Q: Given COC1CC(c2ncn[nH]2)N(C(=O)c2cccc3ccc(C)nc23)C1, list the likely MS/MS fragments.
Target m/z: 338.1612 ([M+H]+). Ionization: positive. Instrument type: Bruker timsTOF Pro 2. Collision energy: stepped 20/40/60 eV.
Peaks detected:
1) Peak: 170.061, Intensity: 100
2) Peak: 338.162, Intensity: 45
3) Peak: 142.066, Intensity: 27
4) Peak: 115.055, Intensity: 27
Collision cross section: 177.4
